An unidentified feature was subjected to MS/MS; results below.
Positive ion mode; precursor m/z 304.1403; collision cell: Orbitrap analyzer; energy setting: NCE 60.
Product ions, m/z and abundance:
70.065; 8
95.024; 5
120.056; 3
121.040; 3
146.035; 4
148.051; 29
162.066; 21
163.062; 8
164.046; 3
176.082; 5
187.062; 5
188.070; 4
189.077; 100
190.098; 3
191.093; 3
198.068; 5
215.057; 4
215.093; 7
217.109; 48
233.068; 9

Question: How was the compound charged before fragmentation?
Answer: [M+H]+
Question: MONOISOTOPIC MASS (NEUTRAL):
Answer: 303.1331
Question: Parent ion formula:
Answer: C14H18N5O3+
Question: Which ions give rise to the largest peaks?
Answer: 217.109 C11H13N4O+; 189.077 C9H9N4O+; 148.051 C7H6N3O+
Question: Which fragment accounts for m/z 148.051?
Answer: C7H6N3O+
Question: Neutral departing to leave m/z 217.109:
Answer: C3H5NO2
Question: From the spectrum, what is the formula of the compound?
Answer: C14H17N5O3
Question: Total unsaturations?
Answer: 9
Question: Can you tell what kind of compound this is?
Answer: Diazinanes / Piperazines
Question: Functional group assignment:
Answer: carboxylic acid, secondary amine, pyridine, piperazine, pyrimidine
Question: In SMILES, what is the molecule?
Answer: CCn1cc(C(=O)O)c(=O)c2cnc(N3CCNCC3)nc21
Question: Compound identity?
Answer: pipemidic acid
